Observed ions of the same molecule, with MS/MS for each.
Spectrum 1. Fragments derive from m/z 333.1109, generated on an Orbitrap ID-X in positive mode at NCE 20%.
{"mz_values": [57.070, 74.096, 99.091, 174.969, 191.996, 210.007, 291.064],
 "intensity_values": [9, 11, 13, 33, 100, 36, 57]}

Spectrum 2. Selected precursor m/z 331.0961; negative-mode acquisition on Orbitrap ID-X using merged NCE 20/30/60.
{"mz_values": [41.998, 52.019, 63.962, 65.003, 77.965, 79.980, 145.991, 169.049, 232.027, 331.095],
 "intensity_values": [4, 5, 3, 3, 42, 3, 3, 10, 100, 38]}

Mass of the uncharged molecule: 332.1036 from 333.1109 as [M+H]+, 332.1034 from 331.0961 as [M-H]-.
Formula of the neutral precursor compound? C13H20N2O6S
For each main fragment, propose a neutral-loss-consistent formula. from the [M-H]- precursor, 79.980 H2NO2S-, 77.965 NO2S-, 65.003 C4HO-, 52.019 C3H2N-, 41.998 CNO-
Structure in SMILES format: CCCCNC(=O)NS(=O)(=O)c1ccc(C(=O)OC(C)C)o1
